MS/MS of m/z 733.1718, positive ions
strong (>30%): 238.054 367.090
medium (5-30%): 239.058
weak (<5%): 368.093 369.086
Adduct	[2M+H]+
Formula	C15H18N4O3S2
Rdbe	9
Instrument	Bruker timsTOF Pro 2
Collision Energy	20/40/60 eV combined
Ccs	261.9
